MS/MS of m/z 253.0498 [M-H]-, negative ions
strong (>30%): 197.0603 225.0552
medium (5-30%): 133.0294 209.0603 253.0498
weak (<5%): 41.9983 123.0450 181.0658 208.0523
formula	C15H10O4
neutral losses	CO (carbon monoxide) to 225.0552
rdbe	11
class	Phenylpropanoids and polyketides > Flavonoids > Flavones
name	3,4'-DIHYDROXYFLAVONE
smiles	O=c1c(O)c(-c2ccc(O)cc2)oc2ccccc12
instrument	Orbitrap ID-X
collision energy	NCE 30%
